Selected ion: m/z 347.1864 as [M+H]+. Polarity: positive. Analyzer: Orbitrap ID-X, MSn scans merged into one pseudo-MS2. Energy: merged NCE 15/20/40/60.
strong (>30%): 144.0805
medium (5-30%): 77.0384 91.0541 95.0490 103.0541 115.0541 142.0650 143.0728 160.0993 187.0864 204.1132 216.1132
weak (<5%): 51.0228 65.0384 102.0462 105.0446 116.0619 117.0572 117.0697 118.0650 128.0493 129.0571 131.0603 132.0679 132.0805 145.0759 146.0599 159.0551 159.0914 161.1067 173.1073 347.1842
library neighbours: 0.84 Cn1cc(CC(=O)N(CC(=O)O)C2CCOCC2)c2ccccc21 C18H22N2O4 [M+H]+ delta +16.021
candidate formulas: C21H22N4O (-0.7 ppm), C20H26O5 (+3.2 ppm), C18H23FN4O2 (-4.0 ppm), C10H25ClF2N8O (-4.8 ppm); 23 CHNOPSFCl formulas within 5 ppm
formula: C21H22N4O
fragments: 216.1132 C12H14N3O+, 160.0993 C10H12N2+, 144.0805 C10H10N+, 143.0728 C10H9N+, 142.0650 C10H8N+, 115.0541 C9H7+, 91.0541 C7H7+, 77.0384 C6H5+
groups: urea; benzene ring; indole
smiles: CCn1cc(NC(=O)NCc2ccc3[nH]c(C)cc3c2)c2ccccc21
